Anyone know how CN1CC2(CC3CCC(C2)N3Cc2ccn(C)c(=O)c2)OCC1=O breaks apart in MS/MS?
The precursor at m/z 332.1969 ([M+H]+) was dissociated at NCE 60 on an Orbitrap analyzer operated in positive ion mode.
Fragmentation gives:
44.0495 7 C2H6N+
67.0542 5 C5H7+
79.0541 7 C6H7+
81.0698 5 C6H9+
82.0650 10 C5H8N+
84.0807 6 C5H10N+
94.0650 100 C6H8N+
98.0600 6 C5H8NO+
105.0698 25 C8H9+
110.0964 6 C7H12N+
122.0599 30 C7H8NO+
123.0677 7 C7H9NO+
124.0756 5 C7H10NO+
126.0549 14 C6H8NO2+
136.1121 12 C9H14N+
139.0866 14 C7H11N2O+
149.0708 7 C8H9N2O+
165.1023 6 C9H13N2O+
205.1336 13 C12H17N2O+
332.1966 17 C18H26N3O3+
